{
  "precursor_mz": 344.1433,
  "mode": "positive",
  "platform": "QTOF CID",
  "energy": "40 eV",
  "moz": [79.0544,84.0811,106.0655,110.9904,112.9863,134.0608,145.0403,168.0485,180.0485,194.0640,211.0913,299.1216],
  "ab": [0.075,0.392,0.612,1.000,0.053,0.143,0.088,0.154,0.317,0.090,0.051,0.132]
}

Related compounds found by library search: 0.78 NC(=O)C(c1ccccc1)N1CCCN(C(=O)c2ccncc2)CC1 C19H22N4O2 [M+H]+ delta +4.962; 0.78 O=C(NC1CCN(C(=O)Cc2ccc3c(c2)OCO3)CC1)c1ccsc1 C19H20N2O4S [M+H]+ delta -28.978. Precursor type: [M+H]+. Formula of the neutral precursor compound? C18H21N3O2S. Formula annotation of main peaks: 110.9904 C5H3OS+; 106.0655 C7H8N+; 84.0811 C5H10N+. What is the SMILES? NC(=O)C(c1ccccc1)N1CCCN(C(=O)c2ccsc2)CC1.
